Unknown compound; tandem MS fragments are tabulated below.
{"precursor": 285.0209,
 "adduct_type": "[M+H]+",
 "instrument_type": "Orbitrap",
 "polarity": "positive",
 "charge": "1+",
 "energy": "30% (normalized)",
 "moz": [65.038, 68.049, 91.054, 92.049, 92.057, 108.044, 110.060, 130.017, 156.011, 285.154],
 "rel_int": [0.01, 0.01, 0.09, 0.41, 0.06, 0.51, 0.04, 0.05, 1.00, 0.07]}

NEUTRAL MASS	284.0135
PRECURSOR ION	C10H10ClN4O2S+
FRAGMENTS	156.011 C6H6NO2S+, 130.017 C4H5ClN3+, 92.049 C6H6N+
FORMULA	C10H9ClN4O2S
RDBE	8
CLASS	Benzenesulfonamides
GROUPS	aniline nitrogen; sulfonamide; benzene ring; aryl chloride
SMILES	c1cc(S(=O)(=O)Nc2ccc(Cl)nn2)ccc1N
NAME	Sulfachloropyridazine
